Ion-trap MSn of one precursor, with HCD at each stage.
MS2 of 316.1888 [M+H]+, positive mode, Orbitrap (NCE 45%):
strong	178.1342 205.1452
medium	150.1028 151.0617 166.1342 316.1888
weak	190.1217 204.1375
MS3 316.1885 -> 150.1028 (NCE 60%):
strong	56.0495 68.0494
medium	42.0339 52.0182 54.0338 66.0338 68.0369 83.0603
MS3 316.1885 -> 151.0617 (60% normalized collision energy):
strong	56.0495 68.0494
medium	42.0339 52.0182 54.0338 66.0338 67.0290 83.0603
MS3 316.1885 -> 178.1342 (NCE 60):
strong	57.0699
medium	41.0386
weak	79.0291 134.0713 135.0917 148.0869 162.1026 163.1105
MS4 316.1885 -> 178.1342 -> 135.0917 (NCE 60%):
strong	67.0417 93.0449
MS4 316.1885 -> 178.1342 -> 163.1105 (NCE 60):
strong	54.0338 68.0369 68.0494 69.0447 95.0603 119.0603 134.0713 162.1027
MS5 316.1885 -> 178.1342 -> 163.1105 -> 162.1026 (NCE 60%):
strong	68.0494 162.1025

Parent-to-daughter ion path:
C15H22N7O+ -(C7H10N4O)-> C8H12N3+
C15H22N7O+ -(C9H15N3)-> C6H7N4O+
C15H22N7O+ -(C5H6N4O)-> C10H16N3+ -(C2H5N)-> C8H11N2+
C15H22N7O+ -(C5H6N4O)-> C10H16N3+ -(CH3)-> C9H13N3+ -(H)-> C9H12N3+
- Based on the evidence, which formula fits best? C15H21N7O
- Candidate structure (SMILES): C1CNC(=O)c2nnc(CN(C)c3ccnc(C(C)(C)C)n3)n21
